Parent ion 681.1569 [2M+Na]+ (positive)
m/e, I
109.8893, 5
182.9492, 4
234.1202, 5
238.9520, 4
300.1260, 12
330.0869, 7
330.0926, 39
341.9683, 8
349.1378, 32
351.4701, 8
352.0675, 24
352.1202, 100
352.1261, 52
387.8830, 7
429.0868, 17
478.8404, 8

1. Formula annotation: C16H15N3O3S
2. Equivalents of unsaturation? 11
3. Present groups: methoxy, benzene ring, thiazole
4. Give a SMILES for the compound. C1COC(c2ncc(-c3nc(-c4ccc(OC)cc4)no3)s2)C1
5. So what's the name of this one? 3-(4-methoxyphenyl)-5-[2-(oxolan-2-yl)-1,3-thiazol-5-yl]-1,2,4-oxadiazole
6. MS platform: Bruker timsTOF Pro 2
7. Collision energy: 20 eV
8. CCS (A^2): 233.4
